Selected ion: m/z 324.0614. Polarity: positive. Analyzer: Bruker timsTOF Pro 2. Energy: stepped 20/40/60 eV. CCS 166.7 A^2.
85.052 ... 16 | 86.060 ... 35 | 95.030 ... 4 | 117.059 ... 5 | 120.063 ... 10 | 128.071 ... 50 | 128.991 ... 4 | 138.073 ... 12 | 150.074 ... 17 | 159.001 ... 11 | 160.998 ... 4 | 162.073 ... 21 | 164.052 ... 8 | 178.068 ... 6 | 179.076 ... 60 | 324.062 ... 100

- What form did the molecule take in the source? [M+H]+
- Anyone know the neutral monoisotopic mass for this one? 323.0536
- Formula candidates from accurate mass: C14H11F2N3O2S (+0.4 ppm), C13H13ClF3NO3 (+1.6 ppm), C10H14ClF4NO4 (-1.9 ppm), C10H11F2N3O7 (-7.4 ppm), C12H15ClFNO6 (-9.5 ppm); 83 CHNOPSFCl formulas within 10 ppm
- State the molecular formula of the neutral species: C13H13ClF3NO3
- What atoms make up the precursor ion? C13H14ClF3NO3+
- What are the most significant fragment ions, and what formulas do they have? 179.076 C7H11F2NO2+; 162.073 C7H10F2NO+; 150.074 C6H10F2NO+; 128.071 C6H10NO2+; 86.060 C4H8NO+
- Identify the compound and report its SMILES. O=C(COc1ccc(F)cc1Cl)N1CCC(O)(C(F)F)C1
